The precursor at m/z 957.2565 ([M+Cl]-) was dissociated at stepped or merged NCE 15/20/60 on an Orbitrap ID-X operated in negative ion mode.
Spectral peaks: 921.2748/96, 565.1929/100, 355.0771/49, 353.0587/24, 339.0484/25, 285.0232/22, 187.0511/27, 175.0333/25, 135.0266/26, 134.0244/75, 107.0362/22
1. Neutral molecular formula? C46H47ClN8O9S
2. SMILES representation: Cc1sc2c(c1C)C(c1ccc(Cl)cc1)=NC(CC(=O)Nc1ccc(OCCOCCOCCOCCNc3cccc4c3C(=O)N(C3CCC(=O)NC3=O)C4=O)cc1)c1nnc(C)n1-2
